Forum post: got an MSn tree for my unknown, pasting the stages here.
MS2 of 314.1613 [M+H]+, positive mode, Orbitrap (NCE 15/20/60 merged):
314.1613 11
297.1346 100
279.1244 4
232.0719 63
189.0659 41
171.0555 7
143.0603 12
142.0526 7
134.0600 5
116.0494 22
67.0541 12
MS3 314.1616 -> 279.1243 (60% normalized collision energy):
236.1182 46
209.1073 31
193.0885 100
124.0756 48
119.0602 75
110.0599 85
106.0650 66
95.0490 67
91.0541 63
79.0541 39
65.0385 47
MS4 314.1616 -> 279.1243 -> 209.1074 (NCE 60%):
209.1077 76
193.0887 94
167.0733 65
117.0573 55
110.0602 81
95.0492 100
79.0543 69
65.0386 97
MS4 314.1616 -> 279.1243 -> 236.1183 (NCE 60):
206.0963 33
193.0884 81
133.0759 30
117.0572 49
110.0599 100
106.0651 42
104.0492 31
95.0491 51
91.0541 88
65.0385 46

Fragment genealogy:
C16H20N5O2+ -(H5NO)-> C16H15N4O+ -(CHNO)-> C15H14N3+
- Neutral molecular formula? C16H19N5O2
- Suggested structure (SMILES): NC(=O)c1cc(C(=O)NCC(N)C2CC2)nn1-c1ccccc1
